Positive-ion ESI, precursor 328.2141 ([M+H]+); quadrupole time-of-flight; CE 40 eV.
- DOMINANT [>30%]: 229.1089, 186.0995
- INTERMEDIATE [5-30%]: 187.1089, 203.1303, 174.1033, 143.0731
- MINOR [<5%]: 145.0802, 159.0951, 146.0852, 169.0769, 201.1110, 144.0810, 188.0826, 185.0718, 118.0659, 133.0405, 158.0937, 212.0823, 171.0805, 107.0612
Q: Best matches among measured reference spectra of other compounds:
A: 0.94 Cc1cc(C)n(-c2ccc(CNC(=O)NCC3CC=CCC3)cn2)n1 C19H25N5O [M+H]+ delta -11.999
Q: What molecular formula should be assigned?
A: C18H25N5O
Q: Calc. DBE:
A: 9
Q: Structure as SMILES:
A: C=CCC(CC)NC(=O)NCc1ccc(-n2nc(C)cc2C)nc1
